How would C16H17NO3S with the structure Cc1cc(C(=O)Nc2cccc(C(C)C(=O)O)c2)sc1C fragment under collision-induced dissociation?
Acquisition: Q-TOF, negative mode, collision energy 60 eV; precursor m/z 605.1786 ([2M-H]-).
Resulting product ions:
111.027 (53), 120.081 (6), 146.061 (28), 258.096 (100)
